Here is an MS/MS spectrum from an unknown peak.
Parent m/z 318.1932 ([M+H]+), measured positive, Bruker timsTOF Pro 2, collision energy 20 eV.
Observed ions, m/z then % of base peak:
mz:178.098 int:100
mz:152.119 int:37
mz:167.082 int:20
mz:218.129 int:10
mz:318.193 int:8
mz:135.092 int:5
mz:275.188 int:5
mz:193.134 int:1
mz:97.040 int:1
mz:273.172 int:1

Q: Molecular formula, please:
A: C16H23N5O2
Q: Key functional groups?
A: urea, pyrrolidine, pyrazole
Q: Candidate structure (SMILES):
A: Cc1cnn(C2CCN(C(=O)Nc3c(C)noc3C(C)C)C2)c1
